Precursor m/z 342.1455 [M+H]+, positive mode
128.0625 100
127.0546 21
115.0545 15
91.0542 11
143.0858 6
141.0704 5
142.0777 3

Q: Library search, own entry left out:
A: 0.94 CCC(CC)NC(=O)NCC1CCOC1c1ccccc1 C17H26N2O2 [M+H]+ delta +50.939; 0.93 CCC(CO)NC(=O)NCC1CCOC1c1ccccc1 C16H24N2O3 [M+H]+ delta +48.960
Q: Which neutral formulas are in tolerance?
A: C18H19N3O4 (+2.0 ppm), C16H24NO5P (-2.9 ppm), C10H23N5O6S (+3.9 ppm); 55 CHNOPSFCl formulas within 10 ppm
Q: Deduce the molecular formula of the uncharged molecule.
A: C18H19N3O4
Q: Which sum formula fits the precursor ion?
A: C18H20N3O4+
Q: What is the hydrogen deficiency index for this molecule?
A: 11
Q: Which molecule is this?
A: 1-ethyl-3-[2-oxo-2-(4-phenyl-1,2,3,6-tetrahydropyridin-1-yl)ethyl]imidazolidine-2,4,5-trione
Q: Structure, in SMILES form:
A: CCN1C(=O)C(=O)N(CC(=O)N2CC=C(c3ccccc3)CC2)C1=O
Q: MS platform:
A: Bruker timsTOF Pro 2
Q: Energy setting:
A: 60 eV
Q: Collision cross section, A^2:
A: 184.6
